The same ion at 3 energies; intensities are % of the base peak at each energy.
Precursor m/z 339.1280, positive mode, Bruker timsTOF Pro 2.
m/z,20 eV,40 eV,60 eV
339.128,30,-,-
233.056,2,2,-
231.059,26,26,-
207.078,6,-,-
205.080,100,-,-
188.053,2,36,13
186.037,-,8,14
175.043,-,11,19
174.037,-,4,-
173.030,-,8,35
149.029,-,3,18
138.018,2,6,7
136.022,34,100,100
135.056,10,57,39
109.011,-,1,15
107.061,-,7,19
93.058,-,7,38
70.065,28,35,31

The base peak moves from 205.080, C11H13N2S+, at the lowest energy to 136.022, C7H6NS+, at the highest.
adduct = [M+H]+
fragments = 231.059 C12H11N2OS+, 205.080 C11H13N2S+, 188.053 C11H10NS+, 186.037 C11H8NS+, 173.030 C10H7NS+, 149.029 C8H7NS+, 136.022 C7H6NS+, 135.056 C7H7N2O+
formula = C18H18N4OS
smiles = O=C(NCc1ccncc1)N1CCCC1c1nc2ccccc2s1
